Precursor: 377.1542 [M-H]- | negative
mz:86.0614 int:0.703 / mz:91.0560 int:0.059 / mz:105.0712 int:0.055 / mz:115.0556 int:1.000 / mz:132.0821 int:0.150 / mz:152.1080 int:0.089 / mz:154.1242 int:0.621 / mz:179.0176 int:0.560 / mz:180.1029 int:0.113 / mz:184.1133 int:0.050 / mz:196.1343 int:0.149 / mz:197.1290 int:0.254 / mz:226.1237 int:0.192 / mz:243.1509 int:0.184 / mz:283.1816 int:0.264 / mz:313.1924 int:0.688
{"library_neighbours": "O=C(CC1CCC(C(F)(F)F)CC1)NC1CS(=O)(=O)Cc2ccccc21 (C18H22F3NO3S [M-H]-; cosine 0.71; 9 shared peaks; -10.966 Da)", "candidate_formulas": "C19H26N2O4S (+0.4 ppm), C15H30F3O3PS (+2.5 ppm), C15H25F2N4O3P (-4.6 ppm), C15H22N8O2S (+7.5 ppm), C14H23F5N2O4 (+9.7 ppm); 96 CHNOPSFCl formulas within 10 ppm", "formula": "C19H26N2O4S", "smiles": "CC(C)C(=O)N1CCC(C(=O)NC2CS(=O)(=O)Cc3ccccc32)CC1", "instrument": "Bruker timsTOF Pro 2", "collision_energy": "40 eV", "ccs": "206.5"}
